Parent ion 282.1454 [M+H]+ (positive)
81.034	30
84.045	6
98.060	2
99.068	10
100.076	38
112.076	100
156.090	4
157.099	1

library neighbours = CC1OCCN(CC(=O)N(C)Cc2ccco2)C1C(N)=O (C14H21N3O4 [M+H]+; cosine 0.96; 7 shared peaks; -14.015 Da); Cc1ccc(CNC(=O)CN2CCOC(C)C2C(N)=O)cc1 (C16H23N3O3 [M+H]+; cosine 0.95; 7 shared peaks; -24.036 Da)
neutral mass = 281.1376
formula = C13H19N3O4
smiles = CC1OCCN(CC(=O)NCc2ccco2)C1C(N)=O
instrument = Bruker timsTOF Pro 2
collision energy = 40 eV
ccs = 165.4
